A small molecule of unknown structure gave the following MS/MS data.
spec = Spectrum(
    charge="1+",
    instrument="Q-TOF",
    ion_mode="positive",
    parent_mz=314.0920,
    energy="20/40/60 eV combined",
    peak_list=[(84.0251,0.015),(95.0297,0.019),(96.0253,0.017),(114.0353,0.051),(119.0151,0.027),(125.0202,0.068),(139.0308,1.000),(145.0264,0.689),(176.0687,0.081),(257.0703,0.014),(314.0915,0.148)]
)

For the [M+H]+ case the neutral comes to 314.0920 - 1.0073 = 313.0847 Da.
Taking C14H11F4N3O from the 54 candidates at 10 ppm (+2.9 ppm error, RDBE 9).
MS2 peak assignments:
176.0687 C8H9F3N+, loss of C6H3FN2O
145.0264 C7H4F3+, loss of C7H8FN3O
139.0308 C6H4FN2O+, loss of C8H8F3N
125.0202 C7H3F2+, loss of C7H9F2N3O
Cleavage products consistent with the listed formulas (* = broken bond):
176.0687 *N(C)Cc1cc(F)c(F)c(F)c1
145.0264 *Cc1cc(F)c(F)c(F)c1
139.0308 *C(=O)Nc1ccncc1F
Structure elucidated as Fc1cnccc1NC(=O)N(C)Cc1cc(F)c(F)c(F)c1; its formula is C14H11F4N3O.
